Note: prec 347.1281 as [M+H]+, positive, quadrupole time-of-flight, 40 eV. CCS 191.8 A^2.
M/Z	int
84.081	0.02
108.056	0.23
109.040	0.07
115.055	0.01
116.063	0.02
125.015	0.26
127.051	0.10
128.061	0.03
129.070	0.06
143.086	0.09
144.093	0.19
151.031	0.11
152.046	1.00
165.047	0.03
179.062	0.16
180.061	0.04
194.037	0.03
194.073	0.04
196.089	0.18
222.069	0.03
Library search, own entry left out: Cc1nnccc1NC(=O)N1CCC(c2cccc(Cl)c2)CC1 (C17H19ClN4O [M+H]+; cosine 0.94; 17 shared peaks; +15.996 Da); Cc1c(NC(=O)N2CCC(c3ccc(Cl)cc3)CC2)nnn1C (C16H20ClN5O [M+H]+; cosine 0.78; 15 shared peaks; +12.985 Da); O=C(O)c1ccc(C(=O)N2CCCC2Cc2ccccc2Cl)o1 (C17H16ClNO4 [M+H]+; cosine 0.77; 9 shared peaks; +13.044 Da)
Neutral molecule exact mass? 346.1197
Possible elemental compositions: C14H20ClFN4O3 (+0.1 ppm), C17H19ClN4O2 (+3.4 ppm), C14H23Cl2F3N2 (+5.2 ppm); 87 CHNOPSFCl formulas within 10 ppm
Assigned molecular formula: C17H19ClN4O2
Product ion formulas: 152.046 C6H6N3O2+, 125.015 C7H6Cl+, 108.056 C5H6N3+
Structure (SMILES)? COc1nccc(NC(=O)N2CCC(c3ccc(Cl)cc3)CC2)n1
